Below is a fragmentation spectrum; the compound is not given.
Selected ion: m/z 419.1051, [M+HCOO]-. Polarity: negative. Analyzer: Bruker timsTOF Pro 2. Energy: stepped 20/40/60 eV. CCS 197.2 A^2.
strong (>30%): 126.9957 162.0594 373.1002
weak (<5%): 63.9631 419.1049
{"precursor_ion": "C17H24ClN2O6S-", "formula": "C16H23ClN2O4S", "smiles": "CC(CNC(=O)N1CCS(=O)(=O)CCC1C)Oc1ccc(Cl)cc1"}
